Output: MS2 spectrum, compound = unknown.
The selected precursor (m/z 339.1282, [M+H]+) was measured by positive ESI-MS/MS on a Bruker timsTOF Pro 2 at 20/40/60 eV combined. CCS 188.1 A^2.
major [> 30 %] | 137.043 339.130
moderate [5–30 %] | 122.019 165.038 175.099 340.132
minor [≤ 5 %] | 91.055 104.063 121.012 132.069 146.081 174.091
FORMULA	C18H18N4OS
SMILES	CSc1ccc(C)c(C(=O)Nc2[nH]nc(-c3ccncc3)c2C)c1
